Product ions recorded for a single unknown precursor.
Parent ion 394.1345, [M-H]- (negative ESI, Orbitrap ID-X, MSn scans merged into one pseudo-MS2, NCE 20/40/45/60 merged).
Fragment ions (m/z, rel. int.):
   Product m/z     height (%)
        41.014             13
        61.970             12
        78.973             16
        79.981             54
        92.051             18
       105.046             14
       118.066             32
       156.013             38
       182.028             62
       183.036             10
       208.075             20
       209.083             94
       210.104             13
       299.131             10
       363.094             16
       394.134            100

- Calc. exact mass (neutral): 395.1416
- The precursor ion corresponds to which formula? C20H20N5O2S-
- Annotated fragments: 209.083 C12H9N4-, 182.028 C8H8NO2S-, 79.981 H2NO2S-
- Suggest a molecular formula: C20H21N5O2S
- Note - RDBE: 13
- Annotated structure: CC(Nc1nc(-c2cccnc2)nc2c1CCC2)c1cccc(S(N)(=O)=O)c1
